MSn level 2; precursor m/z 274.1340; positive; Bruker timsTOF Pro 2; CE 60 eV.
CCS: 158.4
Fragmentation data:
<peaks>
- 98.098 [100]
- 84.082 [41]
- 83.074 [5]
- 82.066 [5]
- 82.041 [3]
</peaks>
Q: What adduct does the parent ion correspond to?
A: [M+H]+
Q: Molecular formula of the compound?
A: C10H19N5O2S
Q: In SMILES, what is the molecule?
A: CN(C)C1CCCN(S(=O)(=O)c2cnnn2C)C1
